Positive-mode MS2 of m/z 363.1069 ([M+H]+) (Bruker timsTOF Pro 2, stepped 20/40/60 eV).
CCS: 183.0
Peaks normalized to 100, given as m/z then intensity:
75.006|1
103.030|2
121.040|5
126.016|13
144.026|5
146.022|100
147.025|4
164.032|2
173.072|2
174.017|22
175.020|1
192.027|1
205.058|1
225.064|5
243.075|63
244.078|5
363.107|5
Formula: C17H13F3N4O2. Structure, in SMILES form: N#Cc1ccc(OC2CCN(C(=O)c3cccc(C(F)(F)F)n3)C2)nc1.
